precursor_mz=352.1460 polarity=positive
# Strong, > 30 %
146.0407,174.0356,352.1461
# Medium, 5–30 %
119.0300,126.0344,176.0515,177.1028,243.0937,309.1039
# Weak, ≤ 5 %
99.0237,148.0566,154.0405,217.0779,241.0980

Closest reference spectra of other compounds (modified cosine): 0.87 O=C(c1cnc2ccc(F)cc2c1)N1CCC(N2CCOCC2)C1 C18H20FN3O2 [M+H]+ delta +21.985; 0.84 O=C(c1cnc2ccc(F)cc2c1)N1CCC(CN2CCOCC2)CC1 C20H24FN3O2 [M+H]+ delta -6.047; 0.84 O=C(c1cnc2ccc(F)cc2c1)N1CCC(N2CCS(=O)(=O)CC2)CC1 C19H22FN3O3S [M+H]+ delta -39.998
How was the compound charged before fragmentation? [M+H]+
From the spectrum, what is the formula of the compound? C20H18FN3O2
What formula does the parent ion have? C20H19FN3O2+
Q: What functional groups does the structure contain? amide; phenol; aniline nitrogen; benzene ring; pyridine; piperazine; aryl fluoride
Suggested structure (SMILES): O=C(c1cnc2ccc(F)cc2c1)N1CCN(c2ccccc2O)CC1
What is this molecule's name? 2-[4-(6-fluoroquinoline-3-carbonyl)piperazin-1-yl]phenol
Which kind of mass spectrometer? Bruker timsTOF Pro 2
Collision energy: stepped 20/40/60 eV
CCS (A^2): 190.2
